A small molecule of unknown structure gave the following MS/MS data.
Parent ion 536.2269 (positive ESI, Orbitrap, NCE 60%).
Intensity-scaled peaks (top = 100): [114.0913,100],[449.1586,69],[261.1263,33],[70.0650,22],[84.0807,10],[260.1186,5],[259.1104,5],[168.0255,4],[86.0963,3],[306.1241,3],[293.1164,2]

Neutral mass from [M+H]+: 536.2269 - 1.0073 = 535.2196 Da.
166 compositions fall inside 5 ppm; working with C29H28F3N5O2 (+0.2 ppm; RDBE 17).
Annotated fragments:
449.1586 C25H20F3N4O+, loss of morpholine (C4H9NO)
260.1186 C17H14N3+, loss of C12H15F3N2O2
168.0255 C8H4F2NO+, loss of C21H25FN4O
114.0913 C6H12NO+, loss of C23H17F3N4O
84.0807 C5H10N+, loss of C24H19F3N4O2
70.0650 C4H8N+, loss of C25H21F3N4O2
The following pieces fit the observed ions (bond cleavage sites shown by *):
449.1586 *CCNc1ncc2cc(-c3cc(C(=O)Nc4cccc(C(F)(F)F)c4)ccc3C)ccc2n1
260.1186 *CCNc1ncc2cc(-c3cc(*)ccc3C)ccc2n1
114.0913 *CCN1CCOCC1
Output: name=AMG-47a; formula=C29H28F3N5O2; smiles=Cc1ccc(C(=O)Nc2cccc(C(F)(F)F)c2)cc1-c1ccc2nc(NCCN3CCOCC3)ncc2c1
